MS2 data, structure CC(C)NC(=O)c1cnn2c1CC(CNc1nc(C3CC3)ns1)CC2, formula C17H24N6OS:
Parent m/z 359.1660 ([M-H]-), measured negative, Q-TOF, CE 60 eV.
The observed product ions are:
> 30 %: [133.0777 [C8H9N2-], 218.1311 [C12H16N3O-]]
5–30 %: [80.0391 [C4H4N2-], 117.0460 [C7H5N2-], 121.0768 [C7H9N2-], 131.0618 [C8H7N2-], 140.0286 [C5H6N3S-]]
≤ 5 %: [119.0602 [C7H7N2-], 206.1302 [C11H16N3O-]]
